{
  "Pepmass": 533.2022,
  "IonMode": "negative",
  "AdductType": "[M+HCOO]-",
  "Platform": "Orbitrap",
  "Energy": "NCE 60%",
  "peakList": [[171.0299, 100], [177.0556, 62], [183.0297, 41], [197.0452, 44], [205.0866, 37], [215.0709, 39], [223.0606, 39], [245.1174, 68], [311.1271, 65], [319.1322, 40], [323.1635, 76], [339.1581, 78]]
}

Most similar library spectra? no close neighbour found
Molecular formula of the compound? C26H32O9
Assigned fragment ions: 339.1581 C21H23O4-, 323.1635 C21H23O3-, 171.0299 C7H7O5-
Functional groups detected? ester; lactone; ketone; alcohol; methoxy
Structure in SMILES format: C=C1CC2C3(C)C(=C(O)C(=O)C2(C)C2(C(=O)OC)C(=O)C(C)OC(=O)C12C)C(C)(C)C(=O)CC3O
